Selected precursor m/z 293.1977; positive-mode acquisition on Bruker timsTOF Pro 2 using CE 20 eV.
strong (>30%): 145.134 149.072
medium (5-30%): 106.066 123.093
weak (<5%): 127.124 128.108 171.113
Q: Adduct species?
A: [M+H]+
Q: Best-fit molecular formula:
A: C15H24N4O2
Q: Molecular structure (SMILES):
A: CCC(C)NC(=O)CCNC(=O)NC(C)c1ccccn1
